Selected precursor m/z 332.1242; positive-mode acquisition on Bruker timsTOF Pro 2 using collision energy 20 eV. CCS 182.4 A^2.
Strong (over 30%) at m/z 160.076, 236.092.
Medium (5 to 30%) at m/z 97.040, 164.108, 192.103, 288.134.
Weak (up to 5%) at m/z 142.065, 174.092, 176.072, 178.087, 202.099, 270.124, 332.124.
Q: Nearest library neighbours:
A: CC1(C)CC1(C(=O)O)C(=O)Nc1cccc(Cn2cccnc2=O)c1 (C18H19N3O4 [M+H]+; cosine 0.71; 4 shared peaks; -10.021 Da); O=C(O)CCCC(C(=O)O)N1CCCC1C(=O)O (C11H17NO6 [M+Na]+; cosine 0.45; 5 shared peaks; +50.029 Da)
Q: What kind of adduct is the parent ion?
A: [M+H]+
Q: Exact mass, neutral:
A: 331.1168
Q: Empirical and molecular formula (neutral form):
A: C16H17N3O5
Q: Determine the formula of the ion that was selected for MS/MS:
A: C16H18N3O5+
Q: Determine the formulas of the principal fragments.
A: 288.134 C15H18N3O3+; 236.092 C12H14NO4+; 192.103 C11H14NO2+; 164.108 C10H14NO+; 160.076 C10H10NO+; 97.040 C4H5N2O+
Q: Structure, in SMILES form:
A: COC(C)(C(=O)O)C(=O)Nc1cccc(Cn2cccnc2=O)c1
